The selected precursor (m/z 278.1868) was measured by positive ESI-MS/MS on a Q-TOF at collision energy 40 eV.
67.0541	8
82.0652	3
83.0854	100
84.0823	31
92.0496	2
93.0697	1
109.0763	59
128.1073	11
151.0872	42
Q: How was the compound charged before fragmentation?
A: [M+H]+
Q: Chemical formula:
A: C15H23N3O2
Q: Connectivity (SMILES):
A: Cc1nc(C2(NC(=O)C3CCCCC3)CCCC2)no1
